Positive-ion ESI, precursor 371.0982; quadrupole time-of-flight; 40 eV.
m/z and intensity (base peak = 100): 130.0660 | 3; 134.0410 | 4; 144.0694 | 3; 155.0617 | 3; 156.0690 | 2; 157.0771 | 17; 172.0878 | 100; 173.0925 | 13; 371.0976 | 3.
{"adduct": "[M+H]+", "formula": "C18H15FN4O2S", "fragments": "134.0410 C8H5FN+", "groups": "nitrile, sulfonamide, benzene ring, imidazole, aryl fluoride", "smiles": "N#Cc1ccc(F)c(CS(=O)(=O)NCc2ccccc2-n2ccnc2)c1", "name": "1-(5-cyano-2-fluorophenyl)-N-{[2-(1H-imidazol-1-yl)phenyl]methyl}methanesulfonamide"}
